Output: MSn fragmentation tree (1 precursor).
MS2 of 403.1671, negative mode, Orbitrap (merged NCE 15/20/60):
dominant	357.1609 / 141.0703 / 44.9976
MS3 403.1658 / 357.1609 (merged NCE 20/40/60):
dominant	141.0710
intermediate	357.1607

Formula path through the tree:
C24H23N2O4-, minus CH2O2 gives C23H21N2O2-
1. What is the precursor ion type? [M+HCOO]-
2. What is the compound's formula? C23H22N2O2
3. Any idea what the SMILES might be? O=C(Cc1cccc2ccccc12)Nc1cccc(N2CCCCC2=O)c1
